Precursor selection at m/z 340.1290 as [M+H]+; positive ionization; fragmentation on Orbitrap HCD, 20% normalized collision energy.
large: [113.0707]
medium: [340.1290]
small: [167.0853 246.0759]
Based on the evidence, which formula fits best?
C18H17N3O4
Output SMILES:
Cc1noc(NC(=O)c2c(O)c3cccc4c3n(c2=O)CCC4)c1C
